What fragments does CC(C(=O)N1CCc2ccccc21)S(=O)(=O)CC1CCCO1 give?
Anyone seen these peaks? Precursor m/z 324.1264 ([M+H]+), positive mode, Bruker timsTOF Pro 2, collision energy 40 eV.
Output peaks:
175.1000 100 C11H13NO+
119.0738 73 C8H9N+
120.0815 59 C8H10N+
174.0923 43 C11H12NO+
118.0662 41 C8H8N+
147.0122 33 C5H7O3S+
146.0609 21 C9H8NO+
146.0970 18 C10H12N+
